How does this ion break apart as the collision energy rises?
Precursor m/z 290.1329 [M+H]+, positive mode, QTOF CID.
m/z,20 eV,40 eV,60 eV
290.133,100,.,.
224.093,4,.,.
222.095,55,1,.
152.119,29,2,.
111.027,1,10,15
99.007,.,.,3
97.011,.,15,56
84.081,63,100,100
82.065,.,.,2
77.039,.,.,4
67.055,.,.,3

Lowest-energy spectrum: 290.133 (C15H20N3OS+) on top. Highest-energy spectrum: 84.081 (C5H10N+) on top.
- Main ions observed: 222.095 C12H16NOS+; 152.119 C8H14N3+; 111.027 C6H7S+; 97.011 C5H5S+; 84.081 C5H10N+
- Determine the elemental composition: C15H19N3OS
- Proposed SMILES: O=C(CCc1ccsc1)N1CCCC(n2cccn2)C1
